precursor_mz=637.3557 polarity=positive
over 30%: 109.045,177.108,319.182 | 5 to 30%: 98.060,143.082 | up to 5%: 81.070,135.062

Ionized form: [2M+H]+. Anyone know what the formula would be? C18H23FN2O2. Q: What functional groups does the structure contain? amide; lactam; benzene ring; aryl fluoride. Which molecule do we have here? N-[cyclopentyl(4-fluorophenyl)methyl]-1-methyl-5-oxopyrrolidine-2-carboxamide. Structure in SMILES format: CN1C(=O)CCC1C(=O)NC(c1ccc(F)cc1)C1CCCC1. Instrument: Bruker timsTOF Pro 2. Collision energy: 20/40/60 eV combined. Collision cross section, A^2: 268.1.
